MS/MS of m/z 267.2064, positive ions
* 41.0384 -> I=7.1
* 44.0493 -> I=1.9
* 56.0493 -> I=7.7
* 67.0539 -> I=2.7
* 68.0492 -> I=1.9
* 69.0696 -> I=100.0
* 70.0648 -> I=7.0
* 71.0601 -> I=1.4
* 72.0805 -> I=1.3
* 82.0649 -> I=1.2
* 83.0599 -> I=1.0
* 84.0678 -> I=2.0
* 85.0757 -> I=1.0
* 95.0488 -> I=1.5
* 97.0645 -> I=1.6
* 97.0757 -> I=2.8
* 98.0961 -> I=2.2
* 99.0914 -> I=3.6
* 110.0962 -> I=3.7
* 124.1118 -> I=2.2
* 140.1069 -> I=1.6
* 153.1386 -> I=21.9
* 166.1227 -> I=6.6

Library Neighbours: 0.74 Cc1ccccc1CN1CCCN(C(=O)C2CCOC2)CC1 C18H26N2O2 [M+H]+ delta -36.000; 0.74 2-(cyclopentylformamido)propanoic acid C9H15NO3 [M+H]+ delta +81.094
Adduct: [M+H]+
Formula: C15H26N2O2
Precursor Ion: C15H27N2O2+
Fragments: 153.1386 C9H17N2+, 70.0648 C4H8N+, 69.0696 C5H9+, 56.0493 C3H6N+, 41.0384 C3H5+
Groups: amide, alcohol, tertiary amine, piperazine
Smiles: C1CN(CC(O)C2CC2)CCN1C(=O)C1CCCC1
Instrument: Orbitrap ID-X
Collision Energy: NCE 60
